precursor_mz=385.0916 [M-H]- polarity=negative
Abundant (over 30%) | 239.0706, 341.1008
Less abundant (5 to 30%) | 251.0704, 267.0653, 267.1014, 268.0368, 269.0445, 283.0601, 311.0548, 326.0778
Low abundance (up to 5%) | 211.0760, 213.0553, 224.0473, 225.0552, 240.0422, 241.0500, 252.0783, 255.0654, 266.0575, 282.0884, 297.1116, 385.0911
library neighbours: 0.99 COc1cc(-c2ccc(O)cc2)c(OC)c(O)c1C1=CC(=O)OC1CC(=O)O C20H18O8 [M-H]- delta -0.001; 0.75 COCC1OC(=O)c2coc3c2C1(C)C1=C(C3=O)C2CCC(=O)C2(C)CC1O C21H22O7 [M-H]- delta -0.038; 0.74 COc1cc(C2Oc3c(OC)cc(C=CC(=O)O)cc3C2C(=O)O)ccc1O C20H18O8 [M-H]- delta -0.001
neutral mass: 386.1002
candidate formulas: C15H18F4O7 (0.0 ppm), C11H15ClF4N8O (-1.2 ppm), C12H13F3N10S (-2.3 ppm), C20H18O8 (-3.3 ppm); 84 CHNOPSFCl formulas within 5 ppm
formula: C20H18O8
precursor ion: C20H17O8-
class: Biphenyls and derivatives
smiles: c1cc(-c2c(O)cc(C3=CC(=O)CC(OC)C(=O)O3)c(OC)c2O)ccc1O
instrument: Orbitrap ID-X
collision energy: merged NCE 15/20/60
